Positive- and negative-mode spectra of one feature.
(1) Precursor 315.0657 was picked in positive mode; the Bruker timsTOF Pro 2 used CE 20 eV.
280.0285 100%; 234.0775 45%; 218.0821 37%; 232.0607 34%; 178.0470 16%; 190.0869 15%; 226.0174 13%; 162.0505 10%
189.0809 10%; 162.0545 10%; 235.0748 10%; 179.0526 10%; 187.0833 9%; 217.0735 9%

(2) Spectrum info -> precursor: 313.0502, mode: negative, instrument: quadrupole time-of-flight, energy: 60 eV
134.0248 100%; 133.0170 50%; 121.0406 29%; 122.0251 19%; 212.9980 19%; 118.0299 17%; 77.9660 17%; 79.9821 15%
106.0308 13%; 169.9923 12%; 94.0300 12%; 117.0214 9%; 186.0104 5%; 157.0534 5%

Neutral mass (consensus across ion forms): 314.0584 from 315.0657 as [M+H]+; 314.0575 from 313.0502 as [M-H]-
Question: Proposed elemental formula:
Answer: C12H14N2O6S
Question: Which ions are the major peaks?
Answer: from the [M+H]+ precursor, 280.0285 C12H10NO5S+; 234.0775 C12H12NO4+; 232.0607 C12H10NO4+; 218.0821 C12H12NO3+; 190.0869 C11H12NO2+
Question: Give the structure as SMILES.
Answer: COc1ccc(S(N)(=O)=O)cc1NC(=O)C1CC1C(=O)O
Question: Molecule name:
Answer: 2-[(2-methoxy-5-sulfamoylphenyl)carbamoyl]cyclopropane-1-carboxylic acid
